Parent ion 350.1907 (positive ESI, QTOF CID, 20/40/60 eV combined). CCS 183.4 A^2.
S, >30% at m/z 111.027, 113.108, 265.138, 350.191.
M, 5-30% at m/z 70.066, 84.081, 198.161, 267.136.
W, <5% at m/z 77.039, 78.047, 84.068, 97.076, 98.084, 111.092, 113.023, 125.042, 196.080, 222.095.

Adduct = [M+H]+
Formula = C18H27N3O2S
Smiles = Cc1ccc(CCC(=O)N2CCN(C(C)C(=O)NC3CC3)CC2)s1
